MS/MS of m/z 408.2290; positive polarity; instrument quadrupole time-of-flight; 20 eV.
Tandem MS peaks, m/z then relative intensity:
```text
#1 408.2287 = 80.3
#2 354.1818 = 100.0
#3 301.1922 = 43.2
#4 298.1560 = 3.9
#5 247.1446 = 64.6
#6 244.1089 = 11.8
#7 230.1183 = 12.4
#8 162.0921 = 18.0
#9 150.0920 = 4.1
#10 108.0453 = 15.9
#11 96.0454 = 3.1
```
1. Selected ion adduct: [M+H]+
2. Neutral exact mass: 407.2209
3. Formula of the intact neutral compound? C24H29N3O3
4. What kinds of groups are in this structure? amide; benzene ring; pyridine
5. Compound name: 3-cyclohexaneamido-N-{[6-(cyclopropylmethoxy)pyridin-3-yl]methyl}benzamide
6. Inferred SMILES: O=C(NCc1ccc(OCC2CC2)nc1)c1cccc(NC(=O)C2CCCCC2)c1
